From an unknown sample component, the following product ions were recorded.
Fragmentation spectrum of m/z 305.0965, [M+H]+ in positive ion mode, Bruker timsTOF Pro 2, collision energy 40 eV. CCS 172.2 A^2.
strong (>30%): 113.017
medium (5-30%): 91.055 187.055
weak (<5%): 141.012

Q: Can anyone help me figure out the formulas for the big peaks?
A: 113.017 C4H5N2S+, 91.055 C7H7+
Q: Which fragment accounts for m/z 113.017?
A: C4H5N2S+
Q: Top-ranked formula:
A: C15H16N2O3S
Q: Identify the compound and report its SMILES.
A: O=C(Cc1csc(NC(=O)Cc2ccccc2)n1)OCC
